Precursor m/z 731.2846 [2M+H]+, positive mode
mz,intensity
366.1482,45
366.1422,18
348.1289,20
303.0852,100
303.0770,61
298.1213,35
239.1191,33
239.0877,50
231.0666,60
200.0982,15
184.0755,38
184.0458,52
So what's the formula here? C20H19N3O4. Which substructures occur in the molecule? carboxylic acid, amide, benzene ring, pyrrolidine, furan, pyrazole. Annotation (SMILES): Cc1c(C(=O)O)cnn1-c1ccc(C(=O)N2CCCC2c2ccco2)cc1. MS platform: Bruker timsTOF Pro 2. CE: 40 eV. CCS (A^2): 285.0.
